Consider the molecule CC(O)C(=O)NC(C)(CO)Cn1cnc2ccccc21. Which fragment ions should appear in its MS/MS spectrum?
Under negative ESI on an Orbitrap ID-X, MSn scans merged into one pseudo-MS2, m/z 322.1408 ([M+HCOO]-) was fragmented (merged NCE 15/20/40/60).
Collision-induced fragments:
276.134 545 C14H18N3O3-
204.114 91 C11H14N3O-
117.046 999 C7H5N2-
88.040 228 C3H6NO2-
